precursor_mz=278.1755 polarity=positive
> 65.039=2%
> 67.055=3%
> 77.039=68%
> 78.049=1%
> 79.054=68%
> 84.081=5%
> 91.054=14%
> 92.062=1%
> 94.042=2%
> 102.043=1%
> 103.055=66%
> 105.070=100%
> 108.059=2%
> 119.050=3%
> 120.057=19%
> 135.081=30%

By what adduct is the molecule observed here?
[M+H]+
Formulas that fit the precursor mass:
C9H23N7OS (-0.9 ppm), C16H23NO3 (+1.6 ppm), C14H20FN5 (-7.4 ppm); 8 CHNOPSFCl formulas within 10 ppm
Provide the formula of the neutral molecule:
C16H23NO3
Product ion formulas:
105.070 C8H9+; 79.054 C6H7+; 77.039 C6H5+
Identify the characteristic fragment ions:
91.054 = benzyl/tropylium, 77.039 = phenyl
Assigned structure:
COc1ccccc1C(C)CC(=O)NC1CC(C)(O)C1
Which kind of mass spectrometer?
Bruker timsTOF Pro 2
Which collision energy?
60 eV
Collision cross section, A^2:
165.8
